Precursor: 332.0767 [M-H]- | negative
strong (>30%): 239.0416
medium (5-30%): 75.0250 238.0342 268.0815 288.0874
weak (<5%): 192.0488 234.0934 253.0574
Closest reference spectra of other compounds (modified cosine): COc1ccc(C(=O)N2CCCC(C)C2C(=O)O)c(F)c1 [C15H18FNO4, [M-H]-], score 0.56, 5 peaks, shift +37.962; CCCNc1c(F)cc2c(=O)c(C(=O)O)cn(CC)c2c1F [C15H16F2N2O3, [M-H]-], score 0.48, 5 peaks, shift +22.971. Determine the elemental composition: C17H16FNO3S. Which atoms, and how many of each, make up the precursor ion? C17H15FNO3S-. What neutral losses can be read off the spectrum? CO2 (carbon dioxide) to 288.0874. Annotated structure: CCC1c2ccsc2CCN1C(=O)c1ccc(C(=O)O)cc1F. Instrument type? Bruker timsTOF Pro 2. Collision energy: 40 eV. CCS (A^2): 184.6.
